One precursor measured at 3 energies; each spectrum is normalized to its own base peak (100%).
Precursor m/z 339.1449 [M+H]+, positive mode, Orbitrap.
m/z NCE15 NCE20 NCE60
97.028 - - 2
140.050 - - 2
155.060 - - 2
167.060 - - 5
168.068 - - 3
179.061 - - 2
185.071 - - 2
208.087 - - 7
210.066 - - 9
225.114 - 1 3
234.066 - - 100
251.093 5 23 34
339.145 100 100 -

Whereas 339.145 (C18H19N4O3+) is the most intense fragment under gentle conditions, 234.066 (C14H8N3O+) prevails under harsh ones.
Peak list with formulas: 251.093 C14H11N4O+, 234.066 C14H8N3O+. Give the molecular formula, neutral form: C18H18N4O3. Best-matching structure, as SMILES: Cc1nn(-c2ccccc2)c2ncc(NC(=O)C3(O)CCOC3)cc12.
